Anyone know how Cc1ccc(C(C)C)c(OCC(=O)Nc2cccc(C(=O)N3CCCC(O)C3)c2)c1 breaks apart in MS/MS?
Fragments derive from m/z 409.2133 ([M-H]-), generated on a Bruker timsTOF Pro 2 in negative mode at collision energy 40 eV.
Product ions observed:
mass/charge,Abund,Annotation
149.097,100,C10H13O-
220.097,7,
259.108,3,C14H15N2O3-
333.199,2,C22H25N2O-
351.206,30,C22H27N2O2-
Ion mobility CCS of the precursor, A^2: 230.2
